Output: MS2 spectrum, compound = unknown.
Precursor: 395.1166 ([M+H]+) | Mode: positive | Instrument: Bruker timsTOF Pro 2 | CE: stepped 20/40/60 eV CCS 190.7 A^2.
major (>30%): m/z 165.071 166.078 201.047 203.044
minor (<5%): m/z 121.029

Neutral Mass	394.1084
Precursor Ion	C22H20ClN2O3+
Fragments	201.047 C13H10Cl+; 166.078 C13H10+; 165.071 C13H9+
Formula	C22H19ClN2O3
Rdbe	14
Groups	amide; benzene ring; aryl chloride
Smiles	NC(=O)c1ccc(OCC(=O)NC(c2ccccc2)c2ccc(Cl)cc2)cc1
